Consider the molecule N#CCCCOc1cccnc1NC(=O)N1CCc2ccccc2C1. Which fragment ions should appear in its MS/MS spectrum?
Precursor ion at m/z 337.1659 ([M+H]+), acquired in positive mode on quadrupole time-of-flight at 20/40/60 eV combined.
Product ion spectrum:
-----
337.167=999 C19H21N4O2+
134.097=531 C9H12N+
142.066=415 C10H8N+
204.077=413 C10H10N3O2+
137.035=384 C6H5N2O2+
160.076=216 C10H10NO+
115.055=186 C9H7+
117.070=158 C9H9+
-----
CCS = 181.7
